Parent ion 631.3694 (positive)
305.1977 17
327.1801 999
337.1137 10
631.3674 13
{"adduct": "[2M+Na]+", "neutral_mass": "304.1899", "formula": "C16H24N4O2", "fragments": "327.1801 C16H24N4NaO2+", "instrument": "Bruker timsTOF Pro 2", "collision_energy": "20 eV", "ccs": "243.5"}
